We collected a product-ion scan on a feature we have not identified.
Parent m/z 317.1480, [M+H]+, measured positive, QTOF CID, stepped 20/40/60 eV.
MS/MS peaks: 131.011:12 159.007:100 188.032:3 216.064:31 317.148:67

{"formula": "C15H19F3N2O2", "smiles": "O=C(NCCCN1CCC(O)CC1)c1cc(F)c(F)c(F)c1"}
